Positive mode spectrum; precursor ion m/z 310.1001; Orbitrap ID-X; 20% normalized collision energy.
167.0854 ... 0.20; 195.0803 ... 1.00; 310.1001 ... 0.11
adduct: [M+H]+
formula: C17H15N3OS
rdbe: 12
groups: ketone, thioether, benzene ring
smiles: Cn1cnnc1SCc1ccc(C(=O)c2ccccc2)cc1
name: (4-{[(4-methyl-4H-1,2,4-triazol-3-yl)sulfanyl]methyl}phenyl)(phenyl)methanone
